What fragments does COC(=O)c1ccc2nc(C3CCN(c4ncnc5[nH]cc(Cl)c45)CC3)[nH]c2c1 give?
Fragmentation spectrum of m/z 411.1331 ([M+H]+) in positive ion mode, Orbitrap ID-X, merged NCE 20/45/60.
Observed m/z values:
above 30% of base peak at m/z 181.0277	183.0920	243.1131	411.1335.
5-30% at m/z 169.0278	170.0841	184.1000	199.0979	211.0870	214.0741	215.0819	217.0975	227.0821	228.0897	233.0593	397.1172.
